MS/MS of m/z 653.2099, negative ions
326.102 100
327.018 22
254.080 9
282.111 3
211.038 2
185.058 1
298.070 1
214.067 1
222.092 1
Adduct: [2M-H]-
Formula: C16H16F3NO3
Precursor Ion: C32H31F6N2O6-
Groups: carboxylic acid; amide; benzene ring; trifluoromethyl
Smiles: c1cccc(C(F)(F)F)c1C1CC1C(=O)NC1(C(=O)O)CCC1
Instrument: Bruker timsTOF Pro 2
Collision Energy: 20/40/60 eV combined
Ccs: 247.5
